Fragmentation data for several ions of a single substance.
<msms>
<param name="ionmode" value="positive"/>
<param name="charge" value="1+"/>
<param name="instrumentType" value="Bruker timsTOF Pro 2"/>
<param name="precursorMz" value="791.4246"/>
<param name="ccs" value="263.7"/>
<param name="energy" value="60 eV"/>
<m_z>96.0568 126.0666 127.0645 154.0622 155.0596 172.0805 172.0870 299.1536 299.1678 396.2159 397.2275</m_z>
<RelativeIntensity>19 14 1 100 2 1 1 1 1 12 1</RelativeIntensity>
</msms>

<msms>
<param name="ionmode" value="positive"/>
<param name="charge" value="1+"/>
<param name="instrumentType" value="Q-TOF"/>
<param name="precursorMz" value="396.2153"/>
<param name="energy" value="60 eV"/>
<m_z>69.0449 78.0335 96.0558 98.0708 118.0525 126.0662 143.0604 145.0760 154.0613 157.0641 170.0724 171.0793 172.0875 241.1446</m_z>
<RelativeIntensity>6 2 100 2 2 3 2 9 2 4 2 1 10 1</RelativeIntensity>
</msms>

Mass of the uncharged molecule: 395.2087 from 791.4246 as [2M+H]+, 395.2080 from 396.2153 as [M+H]+.
1. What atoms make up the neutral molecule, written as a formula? C20H25N7O2
2. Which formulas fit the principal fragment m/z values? from the [M+H]+ precursor, 172.0875 C10H10N3+, 145.0760 C9H9N2+, 126.0662 C5H8N3O+, 96.0558 C4H6N3+
3. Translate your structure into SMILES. Cn1cnnc1COCC(=O)N1Cc2cnn(-c3ccccn3)c2CC(C)(C)C1
